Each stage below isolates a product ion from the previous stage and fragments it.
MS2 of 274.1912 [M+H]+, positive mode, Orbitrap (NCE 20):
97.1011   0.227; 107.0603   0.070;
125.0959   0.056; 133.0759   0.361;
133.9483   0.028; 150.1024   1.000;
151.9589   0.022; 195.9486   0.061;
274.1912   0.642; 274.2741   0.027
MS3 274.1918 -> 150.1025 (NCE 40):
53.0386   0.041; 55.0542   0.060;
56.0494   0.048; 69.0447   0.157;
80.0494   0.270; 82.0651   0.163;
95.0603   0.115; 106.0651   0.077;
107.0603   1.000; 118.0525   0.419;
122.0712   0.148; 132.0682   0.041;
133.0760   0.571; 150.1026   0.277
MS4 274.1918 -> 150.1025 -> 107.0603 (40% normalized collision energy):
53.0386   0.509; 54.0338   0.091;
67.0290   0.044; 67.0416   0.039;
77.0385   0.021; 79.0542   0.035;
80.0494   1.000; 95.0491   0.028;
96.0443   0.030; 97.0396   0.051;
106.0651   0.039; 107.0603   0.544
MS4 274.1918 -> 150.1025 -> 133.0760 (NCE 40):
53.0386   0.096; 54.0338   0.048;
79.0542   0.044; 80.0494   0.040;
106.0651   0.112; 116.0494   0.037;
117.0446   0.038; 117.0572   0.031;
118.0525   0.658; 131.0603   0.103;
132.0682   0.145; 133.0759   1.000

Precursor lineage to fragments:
C16H24N3O+ -(C8H12O)-> C8H12N3+ -(C2H5N)-> C6H7N2+
C16H24N3O+ -(C8H12O)-> C8H12N3+ -(H3N)-> C8H9N2+
1. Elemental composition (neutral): C16H23N3O
2. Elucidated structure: CC1(C)CCC(C(=O)NC2(c3ncccn3)CCC2)C1
